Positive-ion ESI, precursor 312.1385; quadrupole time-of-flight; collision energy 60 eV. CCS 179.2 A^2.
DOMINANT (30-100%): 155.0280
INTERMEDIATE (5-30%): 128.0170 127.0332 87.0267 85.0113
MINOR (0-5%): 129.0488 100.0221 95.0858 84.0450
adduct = [M+H]+
formula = C14H21N3O3S
smiles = Cc1nc(NC(=O)C(=O)NCC2(O)CCCCC2)sc1C
